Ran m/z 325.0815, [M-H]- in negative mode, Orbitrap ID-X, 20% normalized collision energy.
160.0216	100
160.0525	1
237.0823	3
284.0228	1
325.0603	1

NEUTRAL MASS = 326.0889
FORMULA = C18H15FN2OS
GROUPS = amide, thioether, benzene ring, pyridine, aryl fluoride
SMILES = O=C(CCSc1ccc2ccccc2n1)Nc1ccc(F)cc1
